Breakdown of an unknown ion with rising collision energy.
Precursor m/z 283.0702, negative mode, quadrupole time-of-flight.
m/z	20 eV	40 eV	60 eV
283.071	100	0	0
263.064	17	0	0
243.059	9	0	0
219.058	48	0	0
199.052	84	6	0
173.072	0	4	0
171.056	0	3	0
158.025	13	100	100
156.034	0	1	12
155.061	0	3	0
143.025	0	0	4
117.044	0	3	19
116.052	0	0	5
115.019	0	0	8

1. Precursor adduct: [M-H]-
2. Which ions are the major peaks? 263.064 C13H9F2N2O2-, 199.052 C11H7N2O2-
3. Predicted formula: C13H11F3N2O2
4. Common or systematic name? 3,3,3-trifluoro-N-[3-(4-methyl-1,3-oxazol-2-yl)phenyl]propanamide
5. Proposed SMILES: n1c(C)coc1-c1cccc(NC(=O)CC(F)(F)F)c1
